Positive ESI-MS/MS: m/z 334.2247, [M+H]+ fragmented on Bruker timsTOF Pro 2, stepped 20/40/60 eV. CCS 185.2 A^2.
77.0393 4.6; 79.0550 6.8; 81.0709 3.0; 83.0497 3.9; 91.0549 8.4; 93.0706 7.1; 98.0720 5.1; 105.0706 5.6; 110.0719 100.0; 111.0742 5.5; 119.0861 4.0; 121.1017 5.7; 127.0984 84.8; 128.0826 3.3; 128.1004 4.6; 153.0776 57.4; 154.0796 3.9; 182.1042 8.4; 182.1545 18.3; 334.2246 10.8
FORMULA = C17H27N5O2
PRECURSOR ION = C17H28N5O2+
FRAGMENTS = 153.0776 C6H9N4O+; 127.0984 C5H11N4+; 110.0719 C5H8N3+
SMILES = CCc1nc(CNC(=O)N2CC3(CCC3)C2C2CCOCC2)n[nH]1
